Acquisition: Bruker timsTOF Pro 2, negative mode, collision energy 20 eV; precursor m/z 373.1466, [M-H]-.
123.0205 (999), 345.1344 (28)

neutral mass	374.1525
formula	C17H22N6O2S
smiles	NC(=O)Cn1cc(C(=O)N(Cc2ccsc2)C2CC23CCNCC3)nn1
